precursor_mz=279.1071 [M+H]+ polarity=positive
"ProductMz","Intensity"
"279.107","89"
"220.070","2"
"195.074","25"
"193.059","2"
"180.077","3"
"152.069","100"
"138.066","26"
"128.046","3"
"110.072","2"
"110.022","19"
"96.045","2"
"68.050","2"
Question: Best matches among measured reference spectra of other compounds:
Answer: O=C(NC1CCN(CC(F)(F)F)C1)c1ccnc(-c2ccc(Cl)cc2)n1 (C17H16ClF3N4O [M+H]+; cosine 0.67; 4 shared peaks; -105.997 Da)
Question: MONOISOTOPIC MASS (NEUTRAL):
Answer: 278.0991
Question: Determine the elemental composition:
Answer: C10H13F3N4O2
Question: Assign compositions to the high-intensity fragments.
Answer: 195.074 C7H10F3N2O+, 152.069 C6H9F3N+, 138.066 C6H8N3O+, 128.046 C4H6N3O2+, 110.022 C3H3F3N+
Question: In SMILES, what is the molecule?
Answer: Cc1nc(C(=O)NC2CC(NCC(F)(F)F)C2)no1
Question: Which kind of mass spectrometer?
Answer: Bruker timsTOF Pro 2
Question: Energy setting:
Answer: 20 eV
Question: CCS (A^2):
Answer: 158.3
